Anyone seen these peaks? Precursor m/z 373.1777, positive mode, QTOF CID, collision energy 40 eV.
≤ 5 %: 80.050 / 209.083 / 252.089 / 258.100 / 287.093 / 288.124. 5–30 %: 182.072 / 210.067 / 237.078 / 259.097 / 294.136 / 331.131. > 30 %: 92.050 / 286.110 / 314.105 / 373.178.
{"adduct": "[M+H]+", "formula": "C21H20N6O", "groups": "amide; pyridine; pyrazole", "smiles": "CCCNC(=O)c1cc(-c2cccnc2)nc2c1cnn2Cc1cccnc1"}
